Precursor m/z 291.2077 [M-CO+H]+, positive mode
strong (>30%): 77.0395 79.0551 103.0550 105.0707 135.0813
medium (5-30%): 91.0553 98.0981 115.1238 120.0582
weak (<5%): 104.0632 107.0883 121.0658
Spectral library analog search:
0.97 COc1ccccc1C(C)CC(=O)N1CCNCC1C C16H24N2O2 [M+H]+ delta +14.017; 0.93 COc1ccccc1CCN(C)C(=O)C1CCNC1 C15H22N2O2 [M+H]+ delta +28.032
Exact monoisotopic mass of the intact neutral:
318.1943
Formulas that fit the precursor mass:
C15H27FN2O4 (-0.5 ppm), C18H26N2O3 (+3.1 ppm), C8H24F2N8O3 (+4.4 ppm), C11H23FN8O2 (+8.0 ppm), C15H27F5O (-9.0 ppm); 18 CHNOPSFCl formulas within 10 ppm
Q: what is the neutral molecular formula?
C18H26N2O3
Annotate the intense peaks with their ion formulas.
135.0813 C9H11O+; 105.0707 C8H9+; 103.0550 C8H7+; 79.0551 C6H7+; 77.0395 C6H5+
Fingerprint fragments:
91.0553 = benzyl/tropylium; 77.0395 = phenyl
What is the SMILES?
CN(C)CC1CCCCN1C(=O)CCc1cccc2c1OCO2
Which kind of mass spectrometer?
Bruker timsTOF Pro 2
Which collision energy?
60 eV
CCS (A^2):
171.2
